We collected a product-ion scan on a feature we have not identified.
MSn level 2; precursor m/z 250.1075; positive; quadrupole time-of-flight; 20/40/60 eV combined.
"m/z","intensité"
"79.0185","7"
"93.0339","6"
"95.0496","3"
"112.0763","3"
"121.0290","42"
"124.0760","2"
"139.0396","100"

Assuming [M+H]+, what neutral mass results? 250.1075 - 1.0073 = 249.1002 Da.
10 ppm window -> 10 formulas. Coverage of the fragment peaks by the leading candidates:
C13H15NO4 +0.5 ppm, 100%
C11H17F2NOS +1.3 ppm, 74%
C8H16ClN5O2 +3.9 ppm, 67%
C7H16N5O3P +4.6 ppm, 74%
C11H12FN5O -9.5 ppm, 39%
Note: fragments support C13H15NO4 best. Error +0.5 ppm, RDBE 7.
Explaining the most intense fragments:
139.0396 C7H7O3+, loss of C6H9NO
121.0290 C7H5O2+, loss of C6H11NO2
95.0496 C6H7O+, loss of C7H9NO3
93.0339 C6H5O+, loss of C7H11NO3
79.0185 C5H3O+, loss of C8H13NO3
Identified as Cc1oc(CNC(=O)C2CC=CC2)cc1C(=O)O (molecular formula C13H15NO4).
